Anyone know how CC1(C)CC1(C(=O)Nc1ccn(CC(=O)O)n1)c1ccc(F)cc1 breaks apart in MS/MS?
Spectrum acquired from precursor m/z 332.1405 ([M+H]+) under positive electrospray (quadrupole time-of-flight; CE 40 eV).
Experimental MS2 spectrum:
#m/e	Abund (%)	annotation
96.0558	33	C4H6N3+
109.0451	41	C7H6F+
121.0454	10	C8H6F+
122.0353	18	C5H4N3O+
123.0609	15	C8H8F+
135.0610	49
142.0612	9	C5H8N3O2+
148.0684	11	C10H9F+
152.0462	10
163.0922	100	C11H12F+
202.0780	46	C11H9FN3+
248.0833	35	C12H11FN3O2+
CCS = 180.7
